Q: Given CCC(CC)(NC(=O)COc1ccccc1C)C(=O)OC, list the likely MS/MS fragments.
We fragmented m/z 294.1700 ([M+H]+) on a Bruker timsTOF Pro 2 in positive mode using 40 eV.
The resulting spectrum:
- 130.1229(3) C7H16NO+
- 121.0651(84) C8H9O+
- 98.0969(25) C6H12N+
- 93.0702(15) C7H9+
- 91.0544(100) C7H7+
- 86.0968(12) C5H12N+
- 70.0656(5) C4H8N+
